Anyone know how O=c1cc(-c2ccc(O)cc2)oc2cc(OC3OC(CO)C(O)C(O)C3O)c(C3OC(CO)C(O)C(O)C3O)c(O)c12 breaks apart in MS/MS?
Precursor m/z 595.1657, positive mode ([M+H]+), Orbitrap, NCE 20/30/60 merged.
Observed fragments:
267.0651=8% C16H11O4+
271.0601=7% C15H11O5+
281.0809=10% C17H13O4+
283.0603=100% C16H11O5+
295.0600=12% C17H11O5+
309.0758=32% C18H13O5+
313.0707=69% C17H13O6+
323.0914=19%
337.0705=57% C19H13O6+
349.0702=12% C20H13O6+
361.0701=8% C21H13O6+
367.0806=44% C20H15O7+
379.0809=29% C21H15O7+
397.0915=36% C21H17O8+
415.1017=66% C21H19O9+
433.1123=26% C21H21O10+
